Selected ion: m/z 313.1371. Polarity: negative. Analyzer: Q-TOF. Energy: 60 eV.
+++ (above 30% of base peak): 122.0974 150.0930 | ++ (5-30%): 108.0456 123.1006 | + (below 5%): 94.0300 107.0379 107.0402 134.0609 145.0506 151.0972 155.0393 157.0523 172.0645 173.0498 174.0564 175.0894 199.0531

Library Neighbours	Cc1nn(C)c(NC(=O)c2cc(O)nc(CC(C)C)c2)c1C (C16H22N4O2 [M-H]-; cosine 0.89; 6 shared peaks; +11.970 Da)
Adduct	[M-H]-
Candidate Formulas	C15H20F2N2O3 (+0.6 ppm), C17H24ClFO2 (-1.6 ppm), C8H17F3N8O2 (+5.5 ppm), C13H20ClFN6 (+6.9 ppm), C14H28Cl2O3 (+9.0 ppm); 40 CHNOPSFCl formulas within 10 ppm
Formula	C15H20F2N2O3
Fragments	174.0564 C10H8NO2-, 172.0645 C10H8N2O-, 122.0974 C8H12N-, 108.0456 C6H6NO-, 107.0379 C6H5NO-, 94.0300 C5H4NO-
Smiles	CC(C)Cc1cc(C(=O)N2CC(F)(F)CC2CO)cc(O)n1
